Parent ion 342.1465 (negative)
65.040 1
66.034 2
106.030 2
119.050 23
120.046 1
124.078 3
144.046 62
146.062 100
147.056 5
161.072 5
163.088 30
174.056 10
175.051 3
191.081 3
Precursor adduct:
[M-H]-
Anyone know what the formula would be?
C18H21N3O4
Output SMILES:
Cc1ccc(C(C)NC(=O)NC(C)c2ccc3c(c2)NC(=O)CO3)o1
MS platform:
Bruker timsTOF Pro 2
Which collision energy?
60 eV
Collision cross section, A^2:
181.1
